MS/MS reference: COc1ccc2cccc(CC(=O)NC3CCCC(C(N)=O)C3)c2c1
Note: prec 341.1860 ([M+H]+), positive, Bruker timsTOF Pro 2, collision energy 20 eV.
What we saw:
major:
126.0922
moderate:
171.0814	199.0762	341.1866	324.1598
minor:
125.1082	143.1187
Collision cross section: 182.3
